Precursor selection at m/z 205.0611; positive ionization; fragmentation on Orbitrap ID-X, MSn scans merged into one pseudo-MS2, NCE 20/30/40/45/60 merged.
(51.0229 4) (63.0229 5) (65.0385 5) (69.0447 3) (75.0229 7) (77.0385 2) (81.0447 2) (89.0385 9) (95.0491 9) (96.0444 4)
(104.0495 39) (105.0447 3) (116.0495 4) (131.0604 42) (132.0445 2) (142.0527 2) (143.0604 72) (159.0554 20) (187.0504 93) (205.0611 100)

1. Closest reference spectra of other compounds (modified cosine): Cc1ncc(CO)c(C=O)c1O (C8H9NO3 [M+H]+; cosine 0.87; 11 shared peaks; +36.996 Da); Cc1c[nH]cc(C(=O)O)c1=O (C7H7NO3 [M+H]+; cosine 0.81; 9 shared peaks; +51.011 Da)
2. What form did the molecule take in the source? [M+H]+
3. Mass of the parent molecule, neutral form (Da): 204.0535
4. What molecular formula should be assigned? C10H8N2O3
5. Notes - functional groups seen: carboxylic acid, phenol, benzene ring, imidazole
6. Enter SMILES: O=C(O)c1cc(-n2ccnc2)ccc1O
